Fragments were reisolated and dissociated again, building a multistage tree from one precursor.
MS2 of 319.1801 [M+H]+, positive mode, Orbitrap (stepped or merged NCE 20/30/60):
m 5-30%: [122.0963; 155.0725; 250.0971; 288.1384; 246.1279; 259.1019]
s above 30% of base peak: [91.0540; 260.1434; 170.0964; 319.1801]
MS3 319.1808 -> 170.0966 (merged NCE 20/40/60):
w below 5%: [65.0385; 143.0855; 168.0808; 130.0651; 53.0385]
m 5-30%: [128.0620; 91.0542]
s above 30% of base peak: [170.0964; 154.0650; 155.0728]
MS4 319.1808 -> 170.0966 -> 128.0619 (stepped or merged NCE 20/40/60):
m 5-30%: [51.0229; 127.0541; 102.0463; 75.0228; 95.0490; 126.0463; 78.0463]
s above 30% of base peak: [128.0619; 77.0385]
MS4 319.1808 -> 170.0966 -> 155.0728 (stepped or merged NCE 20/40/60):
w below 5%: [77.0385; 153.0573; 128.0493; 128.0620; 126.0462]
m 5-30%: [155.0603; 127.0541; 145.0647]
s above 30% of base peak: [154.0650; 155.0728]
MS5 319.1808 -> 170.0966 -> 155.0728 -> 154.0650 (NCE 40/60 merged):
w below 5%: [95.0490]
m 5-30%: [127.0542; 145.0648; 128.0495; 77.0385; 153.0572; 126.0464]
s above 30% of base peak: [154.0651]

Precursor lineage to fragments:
C21H23N2O+ -(C9H11NO)-> C12H12N+ -(C2H4N)-> C10H8+
C21H23N2O+ -(C9H11NO)-> C12H12N+ -(CH3)-> C11H9N+ -(H)-> C11H8N+
- State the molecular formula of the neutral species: C21H22N2O
- Structure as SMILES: Cc1ccc(-n2cccc2CC(=O)N(C)Cc2ccccc2)cc1
